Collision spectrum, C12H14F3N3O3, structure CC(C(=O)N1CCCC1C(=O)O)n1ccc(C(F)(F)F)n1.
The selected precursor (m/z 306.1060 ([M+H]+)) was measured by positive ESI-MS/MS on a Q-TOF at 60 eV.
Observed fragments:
MAJOR, above 30% of base peak at m/z 117.0265; 143.0421.
MODERATE, 5-30% at m/z 70.0660; 95.0298; 123.0359; 163.0484.
MINOR, below 5% at m/z 96.0253; 96.0816; 137.0323.
CCS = 162.5
